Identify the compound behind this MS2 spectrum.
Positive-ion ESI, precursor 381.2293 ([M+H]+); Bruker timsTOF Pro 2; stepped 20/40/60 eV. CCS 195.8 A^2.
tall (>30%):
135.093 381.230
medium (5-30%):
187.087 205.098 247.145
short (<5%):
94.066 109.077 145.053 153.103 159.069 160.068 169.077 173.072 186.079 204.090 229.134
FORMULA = C22H28N4O2
NAME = 4-{2-[(3,5-dimethyl-1H-pyrazol-1-yl)methyl]morpholin-4-yl}-8-propoxyquinoline
SMILES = c1(C)cc(C)n(CC2CN(c3ccnc4c(OCCC)cccc34)CCO2)n1
